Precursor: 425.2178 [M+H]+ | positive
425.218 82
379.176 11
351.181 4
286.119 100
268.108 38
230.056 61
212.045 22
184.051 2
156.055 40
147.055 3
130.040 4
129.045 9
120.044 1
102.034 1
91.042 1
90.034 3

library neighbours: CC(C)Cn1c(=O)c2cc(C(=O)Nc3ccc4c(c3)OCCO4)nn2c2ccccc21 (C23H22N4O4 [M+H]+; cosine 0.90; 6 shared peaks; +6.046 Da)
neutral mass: 424.2111
candidate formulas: C19H33FO9 (-0.8 ppm), C23H28N4O4 (-1.3 ppm), C18H28F4N4O3 (+1.8 ppm), C15H33Cl2F3N6 (+2.2 ppm), C16H25FN10O3 (+2.4 ppm); 53 CHNOPSFCl formulas within 5 ppm
formula: C23H28N4O4
fragments: 379.176 C21H23N4O3+, 351.181 C20H23N4O2+, 268.108 C15H14N3O2+, 212.045 C11H6N3O2+, 156.055 C9H6N3+
groups: ester, amide, benzene ring, piperidine, pyrazole
smiles: c1ccc2c(c1)n1nc(C(=O)N3CCCC(C(=O)OCC)C3)cc1c(=O)n2CC(C)C
name: ETHYL 1-[5-(2-METHYLPROPYL)-4-OXO-4H,5H-PYRAZOLO[1,5-A]QUINOXALINE-2-CARBONYL]PIPERIDINE-3-CARBOXYLATE
instrument: Orbitrap ID-X, MSn scans merged into one pseudo-MS2
collision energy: stepped or merged NCE 20/30/40/45/60
